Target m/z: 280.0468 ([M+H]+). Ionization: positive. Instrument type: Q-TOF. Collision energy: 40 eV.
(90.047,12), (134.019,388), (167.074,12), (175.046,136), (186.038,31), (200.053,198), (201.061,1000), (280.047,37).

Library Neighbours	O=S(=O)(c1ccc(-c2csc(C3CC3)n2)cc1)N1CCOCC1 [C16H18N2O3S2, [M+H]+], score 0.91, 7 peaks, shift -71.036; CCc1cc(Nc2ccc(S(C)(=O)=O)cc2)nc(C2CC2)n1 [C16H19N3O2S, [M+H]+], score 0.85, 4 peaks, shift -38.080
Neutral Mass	279.0388
Formula	C13H13NO2S2
Fragments	201.061 C12H11NS+; 200.053 C12H10NS+; 186.038 C11H8NS+; 175.046 C10H9NS+
Smiles	c1cc(-c2csc(C3CC3)n2)ccc1S(C)(=O)=O
